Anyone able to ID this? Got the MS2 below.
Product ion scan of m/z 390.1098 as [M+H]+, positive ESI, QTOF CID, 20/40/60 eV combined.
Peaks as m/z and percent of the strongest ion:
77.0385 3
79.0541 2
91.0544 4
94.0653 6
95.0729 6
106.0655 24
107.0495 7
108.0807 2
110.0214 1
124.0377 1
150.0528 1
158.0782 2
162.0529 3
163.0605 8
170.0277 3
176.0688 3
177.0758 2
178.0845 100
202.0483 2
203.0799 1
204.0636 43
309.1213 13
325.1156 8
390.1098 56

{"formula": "C16H18F3N3O3S", "smiles": "Cc1cc(C(=O)NCc2ccc(S(N)(=O)=O)cc2)c(C)n1CC(F)(F)F"}
